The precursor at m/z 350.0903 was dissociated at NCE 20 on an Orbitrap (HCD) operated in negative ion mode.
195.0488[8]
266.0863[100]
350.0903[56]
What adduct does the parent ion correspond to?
[M-H]-
What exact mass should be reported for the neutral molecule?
351.0963
Formula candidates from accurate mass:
C14H20ClF2N3OS (-2.3 ppm), C9H17F4N5O3S (-3.6 ppm), C17H21NO3S2 (+3.7 ppm); 44 CHNOPSFCl formulas within 5 ppm
What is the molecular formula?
C17H21NO3S2
Precursor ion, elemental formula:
C17H20NO3S2-
Peak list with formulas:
266.0863 C13H16NO3S-; 195.0488 C10H11O2S-
Identify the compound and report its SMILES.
CC(O)(CNS(=O)(=O)c1ccc2c(c1)CCCC2)c1cccs1
